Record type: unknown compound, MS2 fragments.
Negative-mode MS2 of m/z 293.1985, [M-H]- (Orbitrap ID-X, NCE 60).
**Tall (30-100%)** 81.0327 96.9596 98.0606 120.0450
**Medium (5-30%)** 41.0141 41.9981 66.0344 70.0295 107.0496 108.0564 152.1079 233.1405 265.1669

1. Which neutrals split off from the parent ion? C2H4 (ethylene) to 265.1669
2. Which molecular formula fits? C15H26N4O2
3. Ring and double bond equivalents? 5
4. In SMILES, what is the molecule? CCC(CC)(CNC(=O)C1(Cc2cn[nH]n2)CCC1)OC
5. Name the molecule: N-(2-ethyl-2-methoxybutyl)-1-[(1H-1,2,3-triazol-5-yl)methyl]cyclobutane-1-carboxamide
